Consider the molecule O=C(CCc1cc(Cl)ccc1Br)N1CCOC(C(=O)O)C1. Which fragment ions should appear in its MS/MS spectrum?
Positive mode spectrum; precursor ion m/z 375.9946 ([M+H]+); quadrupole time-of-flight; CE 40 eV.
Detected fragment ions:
216.943	100
86.060	83
132.063	51
216.054	50
140.021	44
